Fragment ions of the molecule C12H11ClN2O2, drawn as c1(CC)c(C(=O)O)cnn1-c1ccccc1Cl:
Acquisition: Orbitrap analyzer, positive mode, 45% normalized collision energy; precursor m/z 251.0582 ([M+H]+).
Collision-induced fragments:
mass=46.0651, height=39; mass=70.0651, height=16; mass=117.0573, height=63; mass=130.0652, height=34; mass=138.0105, height=63; mass=144.0809, height=17; mass=145.0887, height=18; mass=152.0262, height=32; mass=153.0215, height=15; mass=157.0761, height=22 "C10H9N2+"; mass=164.0263, height=13; mass=166.0420, height=92; mass=171.0919, height=18 "C11H11N2+"; mass=179.0373, height=100 "C9H8ClN2+"; mass=188.0820, height=56; mass=191.0372, height=15 "C10H8ClN2+"; mass=192.0451, height=51 "C10H9ClN2+"; mass=207.0686, height=70 "C11H12ClN2+"; mass=251.0583, height=41 "C12H12ClN2O2+"
